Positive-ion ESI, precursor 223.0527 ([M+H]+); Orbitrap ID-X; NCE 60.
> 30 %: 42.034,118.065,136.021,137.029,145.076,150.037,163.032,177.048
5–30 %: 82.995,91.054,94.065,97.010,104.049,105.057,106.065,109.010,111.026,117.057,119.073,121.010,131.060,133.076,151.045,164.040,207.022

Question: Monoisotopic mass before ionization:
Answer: 222.0463
Question: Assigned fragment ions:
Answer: 177.048 C9H9N2S+, 164.040 C8H8N2S+, 163.032 C8H7N2S+, 97.010 C5H5S+, 82.995 C4H3S+
Question: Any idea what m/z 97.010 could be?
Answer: C5H5S+
Question: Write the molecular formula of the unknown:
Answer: C10H10N2O2S
Question: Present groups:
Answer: carboxylic acid, thiophene, pyrazole
Question: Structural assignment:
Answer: c1(-c2cnn(C)c2)sc(C(=O)O)cc1C
